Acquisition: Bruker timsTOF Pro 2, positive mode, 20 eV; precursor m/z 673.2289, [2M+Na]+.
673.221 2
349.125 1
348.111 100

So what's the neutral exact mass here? 325.1209
Assigned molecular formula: C13H19N5O3S
Precursor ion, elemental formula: C26H38N10NaO6S2+
